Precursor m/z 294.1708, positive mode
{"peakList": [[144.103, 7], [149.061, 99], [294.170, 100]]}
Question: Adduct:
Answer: [M+H]+
Question: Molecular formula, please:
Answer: C16H23NO4
Question: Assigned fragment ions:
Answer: 149.061 C9H9O2+, 144.103 C7H14NO2+
Question: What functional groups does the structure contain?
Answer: methoxy; tertiary amine; benzene ring; pyrrolidine
Question: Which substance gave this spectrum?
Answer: (2S,4R)-1-[(2,3-dihydro-1,4-benzodioxin-5-yl)methyl]-4-methoxy-2-(methoxymethyl)pyrrolidine
Question: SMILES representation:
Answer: COCC1CC(OC)CN1Cc1cccc2c1OCCO2
Question: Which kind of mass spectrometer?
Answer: Bruker timsTOF Pro 2
Question: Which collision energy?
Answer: 20 eV
